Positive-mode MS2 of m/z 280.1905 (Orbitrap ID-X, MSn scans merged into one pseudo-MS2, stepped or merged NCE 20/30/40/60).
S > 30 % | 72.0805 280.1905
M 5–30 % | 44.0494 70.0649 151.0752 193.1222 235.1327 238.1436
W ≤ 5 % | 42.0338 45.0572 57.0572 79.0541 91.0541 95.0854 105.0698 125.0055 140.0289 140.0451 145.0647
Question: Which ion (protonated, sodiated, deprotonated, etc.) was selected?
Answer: [M+H]+
Question: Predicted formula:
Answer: C16H25NO3
Question: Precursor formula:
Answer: C16H26NO3+
Question: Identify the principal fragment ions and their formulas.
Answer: 238.1436 C13H20NO3+; 235.1327 C14H19O3+; 193.1222 C12H17O2+; 151.0752 C9H11O2+; 72.0805 C4H10N+; 70.0649 C4H8N+; 44.0494 C2H6N+; 42.0338 C2H4N+
Question: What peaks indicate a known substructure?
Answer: 91.0541 = benzyl/tropylium
Question: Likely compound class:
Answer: Monoterpenoids
Question: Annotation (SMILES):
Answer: CC(=O)Oc1cc(C(C)C)c(OCCN(C)C)cc1C
Question: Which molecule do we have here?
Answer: Moxisylyte
